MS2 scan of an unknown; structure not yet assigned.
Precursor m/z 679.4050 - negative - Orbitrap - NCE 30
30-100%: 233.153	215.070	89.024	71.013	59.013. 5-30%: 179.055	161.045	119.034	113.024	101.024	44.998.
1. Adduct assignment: [M+HCOO]-
2. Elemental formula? C36H58O9
3. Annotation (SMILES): C12=CC(OC3OC(CO)C(O)C(O)C3O)C3C(C=O)(CCC4(C)C(C(C)CC=CC(C)(C)O)CCC34C)C1CCC(O)C2(C)C
4. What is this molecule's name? Momordicoside L
